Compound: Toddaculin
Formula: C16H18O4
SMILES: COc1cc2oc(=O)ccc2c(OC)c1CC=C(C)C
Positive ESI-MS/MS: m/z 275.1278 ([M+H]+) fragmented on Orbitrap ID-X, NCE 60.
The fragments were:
69.070 ... 12 / 161.060 ... 50 / 175.039 ... 14 / 189.054 ... 15 / 191.034 ... 13 / 205.049 ... 44 / 217.050 ... 100 / 245.081 ... 13
